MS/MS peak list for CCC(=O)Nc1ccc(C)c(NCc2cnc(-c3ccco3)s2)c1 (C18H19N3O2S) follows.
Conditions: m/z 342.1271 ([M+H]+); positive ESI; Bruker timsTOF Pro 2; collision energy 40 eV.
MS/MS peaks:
124.022(13.6)(C6H6NS+) 135.092(15.8)(C8H11N2+) 152.017(28.2)(C7H6NOS+) 164.017(100.0)(C8H6NOS+) 191.119(3.2)(C11H15N2O+)
CCS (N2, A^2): 177.5
